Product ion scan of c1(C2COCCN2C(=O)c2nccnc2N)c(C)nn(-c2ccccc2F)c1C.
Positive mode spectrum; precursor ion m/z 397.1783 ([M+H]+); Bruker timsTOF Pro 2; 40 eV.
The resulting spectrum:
94.0406|59, 112.0512|3, 121.0518|31, 122.0362|61, 136.0562|14, 165.0780|100, 191.0984|3 "C11H12FN2+", 192.0833|2, 203.0990|7 "C12H12FN2+", 207.0884|12 "C9H11N4O2+", 217.1145|5 "C13H14FN2+", 233.1093|94 "C13H14FN2O+", 276.1508|2 "C15H19FN3O+"
